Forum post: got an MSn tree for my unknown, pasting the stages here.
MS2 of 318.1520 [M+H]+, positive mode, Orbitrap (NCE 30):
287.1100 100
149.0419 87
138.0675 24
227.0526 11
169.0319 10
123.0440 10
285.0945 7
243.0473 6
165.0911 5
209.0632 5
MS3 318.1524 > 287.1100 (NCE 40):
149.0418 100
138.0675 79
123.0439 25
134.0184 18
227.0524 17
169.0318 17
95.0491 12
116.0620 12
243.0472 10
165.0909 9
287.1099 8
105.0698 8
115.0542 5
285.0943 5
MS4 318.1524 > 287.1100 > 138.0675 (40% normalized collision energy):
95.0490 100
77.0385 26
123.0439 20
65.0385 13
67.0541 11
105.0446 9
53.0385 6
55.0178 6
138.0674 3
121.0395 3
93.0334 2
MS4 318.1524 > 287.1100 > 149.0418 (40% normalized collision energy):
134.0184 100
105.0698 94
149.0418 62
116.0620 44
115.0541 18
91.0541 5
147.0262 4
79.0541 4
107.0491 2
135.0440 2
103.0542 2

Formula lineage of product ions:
C18H24NO2S+ -(CH5N)-> C17H19O2S+ -(C9H9S)-> C8H10O2+
C18H24NO2S+ -(CH5N)-> C17H19O2S+ -(C8H10O2)-> C9H9S+
Formula	C18H23NO2S
Smiles	CNC(C)Cc1ccccc1Sc1ccc(OC)c(OC)c1
